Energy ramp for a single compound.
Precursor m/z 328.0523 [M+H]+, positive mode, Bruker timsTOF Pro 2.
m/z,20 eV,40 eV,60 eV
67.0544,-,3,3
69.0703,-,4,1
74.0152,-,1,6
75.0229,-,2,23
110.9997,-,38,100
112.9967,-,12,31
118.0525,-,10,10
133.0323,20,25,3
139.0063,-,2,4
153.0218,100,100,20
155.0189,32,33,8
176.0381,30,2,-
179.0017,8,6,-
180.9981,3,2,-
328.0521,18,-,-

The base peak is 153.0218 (C7H6ClN2+) when the collision energy is low and 110.9997 (C6H4Cl+) when it is high.
Formula: C13H14ClN3O3S
Name: 3-({[3-(3-chlorophenyl)-1,2,4-oxadiazol-5-yl]amino}methyl)-1lambda6-thiolane-1,1-dione
Smiles: O=S1(=O)CCC(CNc2nc(-c3cccc(Cl)c3)no2)C1
